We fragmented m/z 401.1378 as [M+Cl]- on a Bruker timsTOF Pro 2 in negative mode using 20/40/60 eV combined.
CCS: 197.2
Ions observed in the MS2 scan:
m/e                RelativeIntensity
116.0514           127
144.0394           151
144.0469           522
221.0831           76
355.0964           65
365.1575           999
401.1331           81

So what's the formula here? C20H22N4O3. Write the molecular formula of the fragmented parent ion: C20H22ClN4O3-. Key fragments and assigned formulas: 365.1575 C20H21N4O3-. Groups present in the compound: amide; benzene ring; pyridine; imidazole. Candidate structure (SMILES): C1(NC(=O)C(C)Oc2cnc3ccccc3c2)CCOC1c1nccn1C.
